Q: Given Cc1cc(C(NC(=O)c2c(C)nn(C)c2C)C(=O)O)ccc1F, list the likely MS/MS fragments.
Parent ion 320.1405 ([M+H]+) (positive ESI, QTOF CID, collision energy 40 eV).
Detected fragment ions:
70.065 ... 0.03
96.044 ... 0.02
109.045 ... 0.05 <C7H6F+>
109.076 ... 0.05 <C6H9N2+>
110.084 ... 0.06 <C6H10N2+>
111.061 ... 0.13 <C7H8F+>
111.092 ... 0.61 <C6H11N2+>
122.048 ... 0.04 <C6H6N2O+>
123.061 ... 0.13 <C8H8F+>
137.071 ... 1.00 <C7H9N2O+>
139.056 ... 0.12 <C8H8FO+>
152.083 ... 0.03
154.098 ... 0.21
164.051 ... 0.10 <C9H7FNO+>
167.051 ... 0.04 <C9H8FO2+>
231.129 ... 0.06
274.136 ... 0.11 <C15H17FN3O+>
320.140 ... 0.03 <C16H19FN3O3+>
